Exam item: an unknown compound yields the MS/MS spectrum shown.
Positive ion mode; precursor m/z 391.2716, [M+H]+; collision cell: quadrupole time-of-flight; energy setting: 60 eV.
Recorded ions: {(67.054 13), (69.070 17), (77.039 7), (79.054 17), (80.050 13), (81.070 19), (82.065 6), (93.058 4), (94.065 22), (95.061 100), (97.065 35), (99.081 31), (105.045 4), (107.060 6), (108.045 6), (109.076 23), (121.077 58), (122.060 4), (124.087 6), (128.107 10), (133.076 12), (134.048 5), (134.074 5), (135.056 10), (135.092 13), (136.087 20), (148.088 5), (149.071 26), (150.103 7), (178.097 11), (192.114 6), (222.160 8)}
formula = C21H34N4O3
smiles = O1CCC(CN2CC(C(=O)N3CCOCC3(C)C)C(c3cnn(C)c3)C2)CC1
